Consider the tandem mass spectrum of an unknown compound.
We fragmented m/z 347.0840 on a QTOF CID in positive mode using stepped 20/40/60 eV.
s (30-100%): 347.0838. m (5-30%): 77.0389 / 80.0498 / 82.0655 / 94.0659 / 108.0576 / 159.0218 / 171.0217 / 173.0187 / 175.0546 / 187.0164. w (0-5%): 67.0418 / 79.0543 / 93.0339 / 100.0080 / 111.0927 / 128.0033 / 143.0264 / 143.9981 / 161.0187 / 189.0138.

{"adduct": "[M+H]+", "formula": "C14H19ClN2O4S", "groups": "methoxy; secondary amine; sulfonamide; benzene ring; pyrrolidine; aryl chloride", "smiles": "COc1cc(Cl)c(S(=O)(=O)N2CC3CNCC3C2)cc1OC"}
